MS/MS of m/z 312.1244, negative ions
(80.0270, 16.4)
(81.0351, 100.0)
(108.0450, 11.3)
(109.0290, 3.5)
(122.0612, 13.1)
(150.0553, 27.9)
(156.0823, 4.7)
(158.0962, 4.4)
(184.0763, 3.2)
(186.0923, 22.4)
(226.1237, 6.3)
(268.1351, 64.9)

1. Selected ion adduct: [M-H]-
2. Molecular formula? C18H19NO4
3. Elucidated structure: O=C(O)c1ccccc1C1CCN(C(=O)c2ccc(C)o2)CC1
4. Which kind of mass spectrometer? Bruker timsTOF Pro 2
5. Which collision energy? 40 eV
6. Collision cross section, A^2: 185.2
